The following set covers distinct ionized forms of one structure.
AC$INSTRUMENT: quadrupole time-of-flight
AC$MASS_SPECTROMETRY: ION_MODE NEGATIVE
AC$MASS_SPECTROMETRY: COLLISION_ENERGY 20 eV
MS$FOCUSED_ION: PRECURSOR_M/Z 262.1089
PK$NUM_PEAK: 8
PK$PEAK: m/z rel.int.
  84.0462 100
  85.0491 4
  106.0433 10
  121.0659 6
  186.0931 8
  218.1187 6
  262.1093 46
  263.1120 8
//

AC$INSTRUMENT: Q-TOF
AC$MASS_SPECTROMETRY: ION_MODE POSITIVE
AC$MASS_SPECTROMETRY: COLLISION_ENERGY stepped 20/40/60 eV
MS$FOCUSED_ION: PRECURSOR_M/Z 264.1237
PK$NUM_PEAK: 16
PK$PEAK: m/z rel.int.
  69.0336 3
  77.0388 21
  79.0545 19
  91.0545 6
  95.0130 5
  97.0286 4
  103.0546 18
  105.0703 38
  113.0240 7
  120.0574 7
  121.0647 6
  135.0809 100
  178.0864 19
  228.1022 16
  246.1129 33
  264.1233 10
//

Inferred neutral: 263.1162 from 262.1089 as [M-H]-, 263.1164 from 264.1237 as [M+H]+
{"formula": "C14H17NO4", "fragments": "from the [M-H]- precursor, 218.1187 C13H16NO2-, 186.0931 C12H12NO-, 121.0659 C8H9O-, 106.0433 C7H6O-, 84.0462 C4H6NO-", "smiles": "N(CCc1ccccc1OC)C(=O)C1(C(=O)O)CC1", "name": "1-{[2-(2-methoxyphenyl)ethyl]carbamoyl}cyclopropane-1-carboxylic acid"}
